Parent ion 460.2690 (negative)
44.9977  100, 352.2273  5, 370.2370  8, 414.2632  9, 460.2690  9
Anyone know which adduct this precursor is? [M+HCOO]-
Molecular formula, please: C25H37NO4
Main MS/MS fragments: 414.2632 C25H36NO4-; 370.2370 C23H32NO3-; 352.2273 C23H30NO2-
Enter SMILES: CCNC(=O)CCCC=CCC1C(O)CC(O)C1C=CC(O)CCc1ccccc1
Substance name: Bimatoprost
MS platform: Orbitrap ID-X
Energy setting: NCE 15
